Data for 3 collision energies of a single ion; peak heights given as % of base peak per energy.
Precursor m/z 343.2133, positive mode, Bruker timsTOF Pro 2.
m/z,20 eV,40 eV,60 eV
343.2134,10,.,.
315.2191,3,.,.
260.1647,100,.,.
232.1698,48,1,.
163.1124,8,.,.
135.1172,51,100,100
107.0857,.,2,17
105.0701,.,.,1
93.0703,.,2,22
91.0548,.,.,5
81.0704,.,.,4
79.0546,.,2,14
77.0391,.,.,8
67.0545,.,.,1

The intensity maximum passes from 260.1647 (C16H22NO2+) at low energy to 135.1172 (C10H15+) at high energy.
ADDUCT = [M+H]+
FORMULA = C19H26N4O2
SMILES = O=C(Nc1cn[nH]c1)C1CCCN1C(=O)C12CC3CC(CC(C3)C1)C2
